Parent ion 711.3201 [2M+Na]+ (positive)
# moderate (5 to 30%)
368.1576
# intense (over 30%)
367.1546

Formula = C18H21FN4O2
Precursor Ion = C36H42F2N8NaO4+
Fragments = 367.1546 C18H21FN4NaO2+
Instrument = Bruker timsTOF Pro 2
Collision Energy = 40 eV
Ccs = 283.7
